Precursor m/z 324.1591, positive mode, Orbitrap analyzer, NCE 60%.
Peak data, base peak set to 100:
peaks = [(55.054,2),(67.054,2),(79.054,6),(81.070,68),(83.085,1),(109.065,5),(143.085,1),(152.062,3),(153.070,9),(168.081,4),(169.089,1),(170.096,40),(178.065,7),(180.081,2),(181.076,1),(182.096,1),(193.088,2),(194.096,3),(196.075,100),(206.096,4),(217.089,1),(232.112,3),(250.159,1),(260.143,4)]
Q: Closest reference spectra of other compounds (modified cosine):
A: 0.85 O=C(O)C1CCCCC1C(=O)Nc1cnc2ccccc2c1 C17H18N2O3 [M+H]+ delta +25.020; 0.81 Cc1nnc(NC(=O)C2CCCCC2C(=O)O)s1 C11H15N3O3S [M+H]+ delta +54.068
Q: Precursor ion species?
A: [M+H]+
Q: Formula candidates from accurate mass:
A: C18H23F2NS (-0.3 ppm), C20H21NO3 (-1.0 ppm), C12H25N3O5S (+1.0 ppm); 18 CHNOPSFCl formulas within 5 ppm
Q: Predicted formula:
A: C20H21NO3
Q: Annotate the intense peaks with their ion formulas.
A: 196.075 C13H10NO+; 178.065 C13H8N+; 170.096 C12H12N+; 153.070 C12H9+; 81.070 C6H9+
Q: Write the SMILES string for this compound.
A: O=C(O)C1CCCCC1C(=O)Nc1ccccc1-c1ccccc1
Q: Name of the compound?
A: 2-[([1,1'-biphenyl]-2-ylamino)carbonyl]cyclohexanecarboxylic acid
